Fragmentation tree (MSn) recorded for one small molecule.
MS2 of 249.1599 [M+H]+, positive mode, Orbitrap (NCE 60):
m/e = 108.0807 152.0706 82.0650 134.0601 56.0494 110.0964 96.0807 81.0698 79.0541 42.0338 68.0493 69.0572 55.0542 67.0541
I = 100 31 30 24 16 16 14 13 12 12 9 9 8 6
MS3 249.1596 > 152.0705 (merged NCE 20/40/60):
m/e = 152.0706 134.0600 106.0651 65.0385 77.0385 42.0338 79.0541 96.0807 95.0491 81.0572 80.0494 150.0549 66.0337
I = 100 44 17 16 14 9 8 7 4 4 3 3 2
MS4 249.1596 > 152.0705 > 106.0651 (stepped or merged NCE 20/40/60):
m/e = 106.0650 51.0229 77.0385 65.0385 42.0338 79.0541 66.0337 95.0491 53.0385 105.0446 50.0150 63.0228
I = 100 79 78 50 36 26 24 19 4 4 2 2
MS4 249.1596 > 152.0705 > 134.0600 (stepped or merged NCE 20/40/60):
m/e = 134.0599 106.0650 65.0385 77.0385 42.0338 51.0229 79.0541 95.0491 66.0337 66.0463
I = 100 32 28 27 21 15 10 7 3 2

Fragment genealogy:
C14H21N2O2+ -(C6H11N)-> C8H10NO2+ -(CH2O2)-> C7H8N+
C14H21N2O2+ -(C6H11N)-> C8H10NO2+ -(H2O)-> C8H8NO+
Q: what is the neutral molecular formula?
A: C14H20N2O2
Q: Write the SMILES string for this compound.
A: C1(n2c(C)cc(C(=O)O)c2C)CN2CCC1CC2
